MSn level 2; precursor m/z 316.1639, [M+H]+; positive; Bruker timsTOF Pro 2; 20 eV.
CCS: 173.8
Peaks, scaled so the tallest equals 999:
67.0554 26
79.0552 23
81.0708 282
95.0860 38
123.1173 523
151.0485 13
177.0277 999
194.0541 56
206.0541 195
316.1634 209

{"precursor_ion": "C15H21F3N3O+", "formula": "C15H20F3N3O", "rdbe": "6", "smiles": "CC(C)C1N(C(=O)c2cc(C(F)(F)F)nn2C)CC12CCC2"}
